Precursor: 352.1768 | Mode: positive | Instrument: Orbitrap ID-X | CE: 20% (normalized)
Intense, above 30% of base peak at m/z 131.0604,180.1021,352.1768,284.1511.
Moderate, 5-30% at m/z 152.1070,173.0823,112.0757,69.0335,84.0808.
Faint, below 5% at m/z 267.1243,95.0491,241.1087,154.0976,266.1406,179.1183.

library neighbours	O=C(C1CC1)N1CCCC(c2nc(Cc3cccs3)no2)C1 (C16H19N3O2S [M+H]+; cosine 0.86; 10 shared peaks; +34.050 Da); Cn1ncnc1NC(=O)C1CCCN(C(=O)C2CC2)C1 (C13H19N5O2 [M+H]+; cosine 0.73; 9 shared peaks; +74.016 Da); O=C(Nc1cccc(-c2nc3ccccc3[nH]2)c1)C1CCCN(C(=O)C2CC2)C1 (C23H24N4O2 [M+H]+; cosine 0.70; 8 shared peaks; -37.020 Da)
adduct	[M+H]+
candidate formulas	C19H21N5O2 (0.0 ppm), C10H23FN9O2P (-0.3 ppm), C16H22FN5O3 (-3.3 ppm), C14H21F4N5O (+3.7 ppm); 20 CHNOPSFCl formulas within 5 ppm
formula	C19H21N5O2
precursor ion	C19H22N5O2+
fragments	284.1511 C15H18N5O+, 152.1070 C9H14NO+, 131.0604 C8H7N2+
groups	amide, benzene ring, piperidine, pyrazole
smiles	C1CCN(C(=O)C2CC2)CC1c1nc(Cc2ccc3[nH]ncc3c2)no1
